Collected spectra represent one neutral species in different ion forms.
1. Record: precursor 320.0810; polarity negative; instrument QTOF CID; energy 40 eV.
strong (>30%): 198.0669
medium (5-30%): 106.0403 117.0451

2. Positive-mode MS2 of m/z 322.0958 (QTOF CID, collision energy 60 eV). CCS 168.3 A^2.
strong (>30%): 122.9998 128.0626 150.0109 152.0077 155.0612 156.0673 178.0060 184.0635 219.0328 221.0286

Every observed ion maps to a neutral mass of 321.0883 from 320.0810 as [M-H]-; 321.0885 from 322.0958 as [M+H]+.
Q: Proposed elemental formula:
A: C15H16ClN3O3
Q: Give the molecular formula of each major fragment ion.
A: from the [M+H]+ precursor, 219.0328 C11H8ClN2O+, 155.0612 C10H7N2+
Q: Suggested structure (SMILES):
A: CC(CNC(=O)c1cn(C)nc1-c1ccccc1Cl)C(=O)O
Q: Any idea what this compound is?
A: 3-{[3-(2-chlorophenyl)-1-methyl-1H-pyrazol-4-yl]formamido}-2-methylpropanoic acid
